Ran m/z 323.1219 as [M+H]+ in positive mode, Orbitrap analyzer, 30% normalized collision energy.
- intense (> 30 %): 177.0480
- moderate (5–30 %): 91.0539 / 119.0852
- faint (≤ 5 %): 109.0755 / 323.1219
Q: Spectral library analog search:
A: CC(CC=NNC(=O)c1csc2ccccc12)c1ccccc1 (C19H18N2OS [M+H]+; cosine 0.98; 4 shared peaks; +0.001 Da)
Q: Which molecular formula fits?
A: C19H18N2OS
Q: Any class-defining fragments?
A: 91.0539 = benzyl/tropylium
Q: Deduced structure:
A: c1cccc(-c2csc(NC(=O)C(CC)c3ccccc3)n2)c1
